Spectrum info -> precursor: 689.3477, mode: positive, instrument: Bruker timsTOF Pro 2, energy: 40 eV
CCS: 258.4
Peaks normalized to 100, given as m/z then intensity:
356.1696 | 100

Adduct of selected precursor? [2M+Na]+. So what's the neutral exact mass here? 333.1801. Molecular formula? C16H23N5O3.
